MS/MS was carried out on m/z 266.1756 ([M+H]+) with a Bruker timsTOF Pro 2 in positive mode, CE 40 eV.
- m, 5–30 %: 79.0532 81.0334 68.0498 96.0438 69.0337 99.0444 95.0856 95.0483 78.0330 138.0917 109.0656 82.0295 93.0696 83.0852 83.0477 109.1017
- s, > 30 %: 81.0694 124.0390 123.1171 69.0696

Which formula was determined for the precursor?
C15H24NO3+
What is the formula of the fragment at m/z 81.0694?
C6H9+
The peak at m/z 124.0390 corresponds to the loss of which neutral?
C9H18O
Which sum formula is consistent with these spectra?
C15H23NO3
Functional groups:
carboxylic acid; amide
Annotated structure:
CC(C)=CC1C(C(=O)NC2CC(C(=O)O)C2)C1(C)C
